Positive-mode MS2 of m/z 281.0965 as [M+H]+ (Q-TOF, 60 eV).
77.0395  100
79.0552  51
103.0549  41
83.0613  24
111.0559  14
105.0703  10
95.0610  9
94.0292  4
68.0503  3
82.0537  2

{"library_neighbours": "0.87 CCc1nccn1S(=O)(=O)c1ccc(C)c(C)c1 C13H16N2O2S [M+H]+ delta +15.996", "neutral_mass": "280.0882", "formula": "C13H16N2O3S", "fragments": "111.0559 C5H7N2O+, 105.0703 C8H9+, 103.0549 C8H7+, 95.0610 C5H7N2+, 94.0292 C5H4NO+, 83.0613 C4H7N2+, 79.0552 C6H7+, 77.0395 C6H5+", "diagnostic_ions": "77.0395 = phenyl", "smiles": "CCc1cccc(S(=O)(=O)NCCc2cnoc2)c1"}
